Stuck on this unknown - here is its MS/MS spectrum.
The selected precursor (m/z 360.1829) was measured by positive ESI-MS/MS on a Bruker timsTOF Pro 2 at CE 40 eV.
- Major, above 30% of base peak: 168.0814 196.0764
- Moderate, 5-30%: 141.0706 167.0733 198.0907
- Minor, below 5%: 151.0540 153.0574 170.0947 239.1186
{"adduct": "[M+H]+", "neutral_mass": "359.1746", "precursor_ion": "C21H22N5O+", "fragments": "198.0907 C13H12NO+; 196.0764 C13H10NO+; 168.0814 C12H10N+; 167.0733 C12H9N+", "formula": "C21H21N5O", "rdbe": "14", "groups": "amide, benzene ring, pyridine, piperazine, pyrimidine", "smiles": "Cc1nc(-c2ccccc2)ccc1C(=O)N1CCN(c2ncccn2)CC1"}
